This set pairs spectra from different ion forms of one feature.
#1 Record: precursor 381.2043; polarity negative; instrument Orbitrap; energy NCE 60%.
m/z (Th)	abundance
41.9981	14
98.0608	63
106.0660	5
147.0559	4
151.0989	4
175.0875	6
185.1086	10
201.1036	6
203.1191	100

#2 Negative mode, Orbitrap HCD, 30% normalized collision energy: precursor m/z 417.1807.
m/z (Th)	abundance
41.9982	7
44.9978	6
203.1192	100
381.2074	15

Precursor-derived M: 382.2116 from 381.2043 as [M-H]-, 382.2113 from 417.1807 as [M+Cl]-.
{"formula": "C20H26N6O2", "fragments": "from the [M+Cl]- precursor, 203.1192 C12H15N2O-, 41.9982 CNO-", "smiles": "Cc1nnc2n1CC(NC(=O)Nc1cccc(CN3CCCCC3=O)c1)CC2"}
